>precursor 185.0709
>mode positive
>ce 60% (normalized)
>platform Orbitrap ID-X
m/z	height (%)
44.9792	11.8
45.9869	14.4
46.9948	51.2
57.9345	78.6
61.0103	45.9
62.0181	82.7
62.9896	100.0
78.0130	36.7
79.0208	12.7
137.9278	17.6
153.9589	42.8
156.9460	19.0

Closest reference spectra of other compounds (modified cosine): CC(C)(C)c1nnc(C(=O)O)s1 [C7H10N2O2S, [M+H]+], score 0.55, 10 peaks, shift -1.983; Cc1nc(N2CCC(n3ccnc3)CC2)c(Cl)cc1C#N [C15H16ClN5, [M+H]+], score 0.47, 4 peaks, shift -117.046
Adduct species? [M+H-H2O]+
Anyone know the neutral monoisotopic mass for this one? 202.0742
What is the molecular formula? C11H10N2O2
Natural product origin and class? Alkaloids / Anthranilic acid alkaloids
Compound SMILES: O=c1c2ccccc2nc2n1CCC2O
Compound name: Vasicinone
Has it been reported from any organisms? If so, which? Justicia adhatoda, Peganum harmala, Peganum nigellastrum, Nitraria sibirica and 4 more
